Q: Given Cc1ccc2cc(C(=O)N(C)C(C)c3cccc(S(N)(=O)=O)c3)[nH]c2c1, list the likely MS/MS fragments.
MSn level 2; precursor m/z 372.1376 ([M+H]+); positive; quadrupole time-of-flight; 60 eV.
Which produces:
77.0396 : 27 [C6H5+],
78.0470 : 14 [C6H6+],
79.0549 : 6 [C6H7+],
79.9810 : 21 [H2NO2S+],
91.0549 : 6 [C7H7+],
102.0472 : 3 [C8H6+],
103.0548 : 100 [C8H7+],
104.0623 : 45 [C8H8+],
105.0702 : 34 [C8H9+],
117.0578 : 69 [C8H7N+],
120.0818 : 12,
121.0657 : 4,
130.0655 : 20 [C9H8N+],
132.0813 : 71 [C9H10N+],
158.0606 : 30 [C10H8NO+],
218.0966 : 3
